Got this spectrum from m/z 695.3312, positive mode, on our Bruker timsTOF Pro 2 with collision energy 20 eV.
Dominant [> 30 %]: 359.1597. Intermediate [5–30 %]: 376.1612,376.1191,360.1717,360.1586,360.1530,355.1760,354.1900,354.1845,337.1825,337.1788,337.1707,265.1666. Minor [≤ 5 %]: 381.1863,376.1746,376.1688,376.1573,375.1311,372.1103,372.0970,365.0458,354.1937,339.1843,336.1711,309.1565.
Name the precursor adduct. [2M+Na]+. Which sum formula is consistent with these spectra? C18H20N6O.
